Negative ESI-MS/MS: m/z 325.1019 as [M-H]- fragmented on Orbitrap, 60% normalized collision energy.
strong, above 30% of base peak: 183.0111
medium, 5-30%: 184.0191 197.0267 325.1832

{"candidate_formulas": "C18H18N2O2S (+0.9 ppm), C10H14N8O5 (+1.4 ppm), C15H22ClF3S (+2.7 ppm); 33 CHNOPSFCl formulas within 5 ppm", "formula": "C18H18N2O2S"}
